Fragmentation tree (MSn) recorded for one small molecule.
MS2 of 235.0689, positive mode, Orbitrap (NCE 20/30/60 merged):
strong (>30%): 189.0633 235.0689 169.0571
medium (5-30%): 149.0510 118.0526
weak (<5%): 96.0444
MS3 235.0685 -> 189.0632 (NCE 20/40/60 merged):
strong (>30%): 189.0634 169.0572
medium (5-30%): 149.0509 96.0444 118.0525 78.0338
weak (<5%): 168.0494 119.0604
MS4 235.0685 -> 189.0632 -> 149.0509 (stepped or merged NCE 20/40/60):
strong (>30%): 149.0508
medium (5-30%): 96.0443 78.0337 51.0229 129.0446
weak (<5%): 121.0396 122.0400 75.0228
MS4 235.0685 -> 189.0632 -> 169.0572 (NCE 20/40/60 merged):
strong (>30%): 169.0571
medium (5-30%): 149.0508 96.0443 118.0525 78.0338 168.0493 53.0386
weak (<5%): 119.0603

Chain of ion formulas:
C9H10F3N2O2+ -(CH2O2)-> C8H8F3N2+ -(F2H2)-> C8H6FN2+
C9H10F3N2O2+ -(CH2O2)-> C8H8F3N2+ -(FH)-> C8H7F2N2+
Adduct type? [M+H]+
MolecularFormula: C9H9F3N2O2
Structure, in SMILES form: O=C(O)C1CCCn2cc(C(F)(F)F)nc21
